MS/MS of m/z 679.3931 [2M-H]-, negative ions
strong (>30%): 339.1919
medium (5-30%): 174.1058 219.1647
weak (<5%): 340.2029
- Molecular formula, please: C18H24N6O
- List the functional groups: amide, pyrrolidine
- SMILES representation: Cc1ccc(C(=O)N2CC(c3nc(C(C)C)n[nH]3)C(C3CC3)C2)nn1
- Instrument: Bruker timsTOF Pro 2
- Which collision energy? 20/40/60 eV combined
- Collision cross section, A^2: 264.1
